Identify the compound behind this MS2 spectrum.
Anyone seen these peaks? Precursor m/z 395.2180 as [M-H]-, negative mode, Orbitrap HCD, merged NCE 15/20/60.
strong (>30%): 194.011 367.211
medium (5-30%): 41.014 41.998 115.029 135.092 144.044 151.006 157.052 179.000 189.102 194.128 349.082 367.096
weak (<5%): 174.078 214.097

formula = C21H28N6O2
smiles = COc1ccc2[nH]cc(CCNC(=O)CC3(Cn4cnnn4)CCCCC3)c2c1
